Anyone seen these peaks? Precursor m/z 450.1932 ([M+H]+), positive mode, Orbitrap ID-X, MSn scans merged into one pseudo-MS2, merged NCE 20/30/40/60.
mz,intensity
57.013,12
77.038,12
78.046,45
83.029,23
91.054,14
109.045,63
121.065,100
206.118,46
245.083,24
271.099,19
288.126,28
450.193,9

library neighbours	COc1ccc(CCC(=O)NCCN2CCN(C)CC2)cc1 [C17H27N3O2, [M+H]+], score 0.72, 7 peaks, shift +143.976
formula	C24H24FN5O3
fragments	288.126 C14H15FN5O+; 271.099 C14H12FN4O+; 245.083 C12H10FN4O+; 206.118 C12H16NO2+; 121.065 C8H9O+; 109.045 C7H6F+; 91.054 C7H7+; 77.038 C6H5+
smiles	c1nc2c(cnn2CCNC(=O)CCc2ccc(OC)cc2)c(=O)n1Cc1ccccc1F
